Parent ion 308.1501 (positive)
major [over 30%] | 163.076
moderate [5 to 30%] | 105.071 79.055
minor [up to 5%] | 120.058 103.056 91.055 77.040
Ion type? [M+H]+. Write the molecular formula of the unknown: C16H21NO5. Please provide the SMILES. C1(CC(=O)O)COCCN1C(=O)c1cc(C)c(OC)c(C)c1. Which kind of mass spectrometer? Bruker timsTOF Pro 2. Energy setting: 20/40/60 eV combined. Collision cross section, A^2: 237.1.
